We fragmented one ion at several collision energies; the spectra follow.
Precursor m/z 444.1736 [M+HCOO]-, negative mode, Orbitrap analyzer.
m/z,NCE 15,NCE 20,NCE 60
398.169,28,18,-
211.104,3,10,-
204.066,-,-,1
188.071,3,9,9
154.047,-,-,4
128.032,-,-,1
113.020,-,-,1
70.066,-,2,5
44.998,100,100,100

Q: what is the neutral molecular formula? C22H23F2N3O2. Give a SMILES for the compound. CN1CC(C(=O)N2CCCN(c3ccc(F)c(F)c3)CC2)c2ccccc2C1=O.
